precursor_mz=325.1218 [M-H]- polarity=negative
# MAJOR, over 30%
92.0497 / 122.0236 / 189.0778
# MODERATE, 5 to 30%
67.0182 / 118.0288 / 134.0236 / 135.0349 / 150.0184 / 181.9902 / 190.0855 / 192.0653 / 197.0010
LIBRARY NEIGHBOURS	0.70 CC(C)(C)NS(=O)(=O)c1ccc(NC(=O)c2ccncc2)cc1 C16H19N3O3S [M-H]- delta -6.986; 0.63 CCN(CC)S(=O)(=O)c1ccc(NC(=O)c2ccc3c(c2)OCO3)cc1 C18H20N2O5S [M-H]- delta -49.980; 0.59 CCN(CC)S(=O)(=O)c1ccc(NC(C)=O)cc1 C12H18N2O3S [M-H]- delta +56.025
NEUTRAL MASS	326.1300
FORMULA	C15H22N2O4S
FRAGMENTS	189.0778 C11H11NO2-; 181.9902 C7H4NO3S-; 118.0288 C7H4NO-; 92.0497 C6H6N-; 67.0182 C4H3O-
GROUPS	amide; sulfonamide; benzene ring
SMILES	c1cc(NC(=O)C2CCCO2)ccc1S(=O)(=O)NC(C)(C)C
INSTRUMENT	Orbitrap ID-X
COLLISION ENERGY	NCE 60
